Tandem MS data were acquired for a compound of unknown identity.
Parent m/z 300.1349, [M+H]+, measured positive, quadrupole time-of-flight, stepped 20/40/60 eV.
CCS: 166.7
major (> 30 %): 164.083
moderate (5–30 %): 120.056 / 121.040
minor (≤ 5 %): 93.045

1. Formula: C16H17N3O3
2. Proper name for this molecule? 8-methoxy-4-(6-methylpyridazine-3-carbonyl)-2,3,4,5-tetrahydro-1,4-benzoxazepine
3. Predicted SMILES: COc1ccc2c(c1)OCCN(C(=O)c1ccc(C)nn1)C2
